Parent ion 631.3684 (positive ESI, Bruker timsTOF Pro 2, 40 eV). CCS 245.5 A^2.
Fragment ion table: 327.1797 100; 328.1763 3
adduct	[2M+Na]+
formula	C16H24N4O2
fragments	327.1797 C16H24N4NaO2+
